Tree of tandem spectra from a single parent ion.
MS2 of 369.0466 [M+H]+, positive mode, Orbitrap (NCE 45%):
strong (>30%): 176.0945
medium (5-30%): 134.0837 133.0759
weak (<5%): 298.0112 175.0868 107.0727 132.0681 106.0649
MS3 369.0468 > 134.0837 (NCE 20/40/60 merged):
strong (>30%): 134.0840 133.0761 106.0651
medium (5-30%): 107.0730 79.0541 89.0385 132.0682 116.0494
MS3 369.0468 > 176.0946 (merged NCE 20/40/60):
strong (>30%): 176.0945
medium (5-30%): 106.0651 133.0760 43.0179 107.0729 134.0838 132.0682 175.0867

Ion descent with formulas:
C16H15ClFN2O3S+ -(C8H5ClFO3S)-> C8H10N2+
C16H15ClFN2O3S+ -(C6H3ClFO2S)-> C10H12N2O+
Q: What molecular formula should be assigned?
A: C16H14ClFN2O3S
Q: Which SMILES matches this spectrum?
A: CC(=O)N1Cc2ccc(NS(=O)(=O)c3cc(F)cc(Cl)c3)cc2C1
